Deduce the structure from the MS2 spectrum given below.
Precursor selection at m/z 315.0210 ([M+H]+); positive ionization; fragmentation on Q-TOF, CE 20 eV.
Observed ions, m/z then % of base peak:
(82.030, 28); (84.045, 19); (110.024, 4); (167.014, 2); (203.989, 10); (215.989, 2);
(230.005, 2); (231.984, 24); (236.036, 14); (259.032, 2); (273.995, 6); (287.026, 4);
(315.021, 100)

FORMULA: C12H11ClN2O4S
SMILES: Cc1cc(C(=O)Nc2ccc(Cl)c(S(C)(=O)=O)c2)on1
